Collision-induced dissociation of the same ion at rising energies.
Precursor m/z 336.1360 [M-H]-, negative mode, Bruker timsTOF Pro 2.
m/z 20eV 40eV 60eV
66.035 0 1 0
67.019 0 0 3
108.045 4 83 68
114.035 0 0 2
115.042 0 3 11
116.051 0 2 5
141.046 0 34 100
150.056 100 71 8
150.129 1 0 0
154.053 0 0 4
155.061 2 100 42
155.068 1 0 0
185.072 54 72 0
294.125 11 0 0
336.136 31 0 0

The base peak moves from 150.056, C8H8NO2-, at the lowest energy to 141.046, C9H5N2-, at the highest.
Give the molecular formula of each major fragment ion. 294.125 C17H16N3O2-; 185.072 C11H9N2O-; 155.061 C10H7N2-; 150.056 C8H8NO2-; 141.046 C9H5N2-; 115.042 C8H5N-; 108.045 C6H6NO-
Top-ranked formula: C19H19N3O3
Molecular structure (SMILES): c1cc2cc[nH]c2cc1C(=O)NCCOc1cccc(NC(C)=O)c1
Name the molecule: N-[2-(3-acetamidophenoxy)ethyl]-1H-indole-6-carboxamide
